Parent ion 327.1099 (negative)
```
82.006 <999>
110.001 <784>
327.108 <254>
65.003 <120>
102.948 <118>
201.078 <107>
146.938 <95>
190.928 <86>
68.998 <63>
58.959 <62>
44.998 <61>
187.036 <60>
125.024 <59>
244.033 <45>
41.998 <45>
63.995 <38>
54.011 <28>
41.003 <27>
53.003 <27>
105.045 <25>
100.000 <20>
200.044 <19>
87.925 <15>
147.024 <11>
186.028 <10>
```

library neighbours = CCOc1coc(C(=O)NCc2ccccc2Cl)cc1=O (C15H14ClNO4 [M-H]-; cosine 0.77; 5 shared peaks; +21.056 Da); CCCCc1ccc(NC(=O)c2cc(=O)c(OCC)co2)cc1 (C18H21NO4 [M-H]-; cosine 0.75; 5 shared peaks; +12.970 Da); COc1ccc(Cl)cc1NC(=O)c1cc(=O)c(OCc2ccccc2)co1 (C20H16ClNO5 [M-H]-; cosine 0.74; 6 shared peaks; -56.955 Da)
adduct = [M-H]-
formula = C16H16N4O4
diagnostic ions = 41.998 = cyanate
smiles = COc1coc(C(=O)NCCCc2nnc3ccccn23)cc1=O
instrument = Orbitrap ID-X, MSn scans merged into one pseudo-MS2
collision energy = NCE 20/40/45/60 merged
